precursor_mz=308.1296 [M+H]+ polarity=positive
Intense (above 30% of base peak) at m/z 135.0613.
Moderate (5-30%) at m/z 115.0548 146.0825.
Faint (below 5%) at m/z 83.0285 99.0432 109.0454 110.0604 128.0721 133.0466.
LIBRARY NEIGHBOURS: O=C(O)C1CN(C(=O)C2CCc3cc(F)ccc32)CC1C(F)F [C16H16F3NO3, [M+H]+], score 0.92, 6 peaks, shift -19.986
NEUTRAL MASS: 307.1220
FORMULA: C16H18FNO4
FRAGMENTS: 146.0825 C6H12NO3+, 135.0613 C9H8F+, 115.0548 C9H7+, 110.0604 C6H8NO+
RDBE: 8
SMILES: c1c(F)ccc2c1CCC2C(=O)N1CCC(O)(C(=O)O)CC1
INSTRUMENT: Bruker timsTOF Pro 2
COLLISION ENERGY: 40 eV
CCS: 169.3
